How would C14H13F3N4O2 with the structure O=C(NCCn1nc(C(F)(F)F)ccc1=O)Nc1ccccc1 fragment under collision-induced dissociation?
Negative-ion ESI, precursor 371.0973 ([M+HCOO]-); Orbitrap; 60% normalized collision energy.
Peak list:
#m/z (Th),intensity
41.998,25
44.998,100
92.050,13
114.999,15
149.008,3
163.012,50
